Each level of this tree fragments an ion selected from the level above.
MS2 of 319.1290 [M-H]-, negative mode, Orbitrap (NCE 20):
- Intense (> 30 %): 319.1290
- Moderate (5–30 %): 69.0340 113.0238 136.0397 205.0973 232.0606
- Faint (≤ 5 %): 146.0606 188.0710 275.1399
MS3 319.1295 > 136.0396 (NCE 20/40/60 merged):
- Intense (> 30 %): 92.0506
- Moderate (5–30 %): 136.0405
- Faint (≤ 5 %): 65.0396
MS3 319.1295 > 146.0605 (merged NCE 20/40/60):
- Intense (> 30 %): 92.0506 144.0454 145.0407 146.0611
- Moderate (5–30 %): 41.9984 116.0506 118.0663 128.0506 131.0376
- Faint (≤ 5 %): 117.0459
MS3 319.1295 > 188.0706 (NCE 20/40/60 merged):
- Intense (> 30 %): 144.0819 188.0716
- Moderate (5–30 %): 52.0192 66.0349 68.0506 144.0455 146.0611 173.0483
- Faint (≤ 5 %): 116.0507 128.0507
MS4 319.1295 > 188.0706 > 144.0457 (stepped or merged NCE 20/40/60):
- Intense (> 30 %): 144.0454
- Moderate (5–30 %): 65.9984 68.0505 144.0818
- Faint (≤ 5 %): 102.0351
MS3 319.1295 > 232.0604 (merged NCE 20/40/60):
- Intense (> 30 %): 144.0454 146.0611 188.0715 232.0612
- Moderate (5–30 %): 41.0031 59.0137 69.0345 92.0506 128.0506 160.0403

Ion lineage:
C16H19N2O5- -(C7H11NO4)-> C9H8NO-
C16H19N2O5- -(C5H9NO3)-> C11H10NO2- -(C2H4O)-> C9H6NO-
C16H19N2O5- -(C4H9NO)-> C12H10NO4-
1. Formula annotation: C16H20N2O5
2. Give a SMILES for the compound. O=C(O)CCCC(=O)Nc1ccccc1C(=O)N1CCOCC1
3. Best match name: 5-[2-(4-morpholinylcarbonyl)anilino]-5-oxopentanoic acid
